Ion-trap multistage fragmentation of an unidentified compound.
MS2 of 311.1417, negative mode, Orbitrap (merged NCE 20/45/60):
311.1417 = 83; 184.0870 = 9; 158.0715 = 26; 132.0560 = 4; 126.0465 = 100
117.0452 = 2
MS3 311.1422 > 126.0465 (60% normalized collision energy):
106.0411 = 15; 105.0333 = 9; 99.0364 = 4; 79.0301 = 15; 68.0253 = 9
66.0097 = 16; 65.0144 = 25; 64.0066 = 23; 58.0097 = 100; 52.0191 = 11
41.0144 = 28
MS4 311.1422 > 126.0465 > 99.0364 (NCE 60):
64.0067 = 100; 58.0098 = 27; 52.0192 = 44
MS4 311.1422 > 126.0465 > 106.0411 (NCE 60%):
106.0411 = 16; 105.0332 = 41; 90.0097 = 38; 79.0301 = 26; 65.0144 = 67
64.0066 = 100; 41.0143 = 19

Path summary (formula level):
C16H16FN6- -(C11H11N3)-> C5H5FN3- -(CHN)-> C4H4FN2-
C16H16FN6- -(C11H11N3)-> C5H5FN3- -(FH)-> C5H4N3-
1. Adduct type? [M-H]-
2. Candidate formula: C16H17FN6
3. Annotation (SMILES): N1(c2nc3ccccc3[nH]2)CCN(c2ncnc(C)c2F)CC1
